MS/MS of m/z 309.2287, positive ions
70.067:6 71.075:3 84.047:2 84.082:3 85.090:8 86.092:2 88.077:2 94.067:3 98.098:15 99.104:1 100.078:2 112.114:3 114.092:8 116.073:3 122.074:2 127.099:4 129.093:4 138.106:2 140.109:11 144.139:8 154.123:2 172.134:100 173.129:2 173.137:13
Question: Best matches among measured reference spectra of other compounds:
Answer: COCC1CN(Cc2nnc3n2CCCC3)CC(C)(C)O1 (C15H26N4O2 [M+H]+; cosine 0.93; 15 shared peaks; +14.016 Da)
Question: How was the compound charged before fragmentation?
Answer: [M+H]+
Question: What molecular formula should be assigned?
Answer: C16H28N4O2
Question: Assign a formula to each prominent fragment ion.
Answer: 140.109 C8H14NO+, 114.092 C6H12NO+, 98.098 C6H12N+, 85.090 C5H11N+, 70.067 C4H8N+
Question: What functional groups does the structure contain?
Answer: methoxy, tertiary amine, morpholine
Question: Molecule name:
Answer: 4-[(5-cyclobutyl-4-methyl-4H-1,2,4-triazol-3-yl)methyl]-6-(methoxymethyl)-2,2-dimethylmorpholine
Question: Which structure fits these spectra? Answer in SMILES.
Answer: COCC1CN(Cc2nnc(C3CCC3)n2C)CC(C)(C)O1
Question: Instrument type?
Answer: Bruker timsTOF Pro 2
Question: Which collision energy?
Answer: 40 eV
Question: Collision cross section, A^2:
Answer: 178.2
